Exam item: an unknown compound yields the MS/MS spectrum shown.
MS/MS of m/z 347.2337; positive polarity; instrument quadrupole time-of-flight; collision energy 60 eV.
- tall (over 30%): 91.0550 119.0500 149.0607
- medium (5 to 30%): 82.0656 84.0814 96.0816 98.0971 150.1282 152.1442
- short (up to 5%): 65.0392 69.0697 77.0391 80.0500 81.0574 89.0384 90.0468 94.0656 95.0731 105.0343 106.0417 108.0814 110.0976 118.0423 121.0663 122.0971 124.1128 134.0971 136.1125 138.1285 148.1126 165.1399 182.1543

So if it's [M+H]+, the molecule itself is 347.2337 - 1.0073 = 346.2264 Da.
With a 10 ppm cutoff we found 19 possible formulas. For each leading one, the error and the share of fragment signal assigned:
C13H30N8OS +0.3 ppm, 76%
C20H30N2O3 +2.3 ppm, 100%
C15H31ClN6O +4.7 ppm, 60%
C14H31N6O2P +5.2 ppm, 46%
Chosen: C20H30N2O3. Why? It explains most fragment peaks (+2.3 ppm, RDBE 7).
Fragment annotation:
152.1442 C10H18N+, loss of C10H13NO3
150.1282 C10H16N+, loss of C10H15NO3
149.0607 C9H9O2+, loss of C11H22N2O
119.0500 C8H7O+, loss of C12H24N2O2
98.0971 C6H12N+, loss of C14H19NO3
96.0816 C6H10N+, loss of C14H21NO3
91.0550 C7H7+, loss of C13H24N2O3; benzyl/tropylium
84.0814 C5H10N+, loss of C15H21NO3; tetrahydropyridinium (piperidine type)
82.0656 C5H8N+, loss of C15H23NO3
Proposed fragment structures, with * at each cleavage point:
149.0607 *Cc1cccc(C(=O)OC)c1
119.0500 *Cc1cccc(C(*)=O)c1
98.0971 *CN1CCCCC1
96.0816 *CN1CCCCC1
Final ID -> COC(=O)c1cccc(CN2CCC(O)(CN3CCCCC3)CC2)c1 | C20H30N2O3
